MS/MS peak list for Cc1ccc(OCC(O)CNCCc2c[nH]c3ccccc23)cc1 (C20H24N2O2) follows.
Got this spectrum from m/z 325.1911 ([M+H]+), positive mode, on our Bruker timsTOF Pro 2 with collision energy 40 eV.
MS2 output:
117.0705[56]
127.0548[29]
132.0812[28]
143.0735[60]
144.0818[1000]
